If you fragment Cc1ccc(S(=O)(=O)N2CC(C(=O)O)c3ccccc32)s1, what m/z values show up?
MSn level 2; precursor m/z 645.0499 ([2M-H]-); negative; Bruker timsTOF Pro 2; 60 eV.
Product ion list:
97.0114 : 32 / 160.9732 : 38 / 278.0311 : 100
